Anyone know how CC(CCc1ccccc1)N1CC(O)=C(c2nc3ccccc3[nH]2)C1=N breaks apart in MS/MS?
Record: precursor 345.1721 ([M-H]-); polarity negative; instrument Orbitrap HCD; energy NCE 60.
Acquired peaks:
abundant: 213.0771 [C11H9N4O-]. less abundant: 82.0166 131.0607 [C8H7N2-] 143.0607 [C9H7N2-] 159.0555 [C9H7N2O-] 168.0558 [C10H6N3-] 186.0663 [C10H8N3O-]. low abundance: 155.0481 [C9H5N3-] 156.0559 [C9H6N3-] 171.0555 [C10H7N2O-] 195.0666 [C11H7N4-] 212.0693 [C11H8N4O-].
